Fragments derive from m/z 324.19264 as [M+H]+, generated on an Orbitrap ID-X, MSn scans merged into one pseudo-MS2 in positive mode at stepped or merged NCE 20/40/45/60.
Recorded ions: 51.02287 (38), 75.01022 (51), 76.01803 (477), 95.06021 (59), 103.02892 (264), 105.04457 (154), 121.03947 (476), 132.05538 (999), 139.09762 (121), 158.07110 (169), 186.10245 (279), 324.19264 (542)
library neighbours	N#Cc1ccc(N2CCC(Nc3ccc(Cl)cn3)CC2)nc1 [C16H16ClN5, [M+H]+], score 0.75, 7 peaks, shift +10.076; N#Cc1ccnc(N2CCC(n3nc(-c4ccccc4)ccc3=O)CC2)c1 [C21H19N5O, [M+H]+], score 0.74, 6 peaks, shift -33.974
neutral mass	323.1858
formula	C17H21N7
fragments	186.10245 C11H12N3+; 158.07110 C9H8N3+; 132.05538 C7H6N3+; 103.02892 C6H3N2+; 76.01803 C5H2N+
smiles	CN(C)c1cc(NC2CCN(c3cc(C#N)ccn3)CC2)ncn1
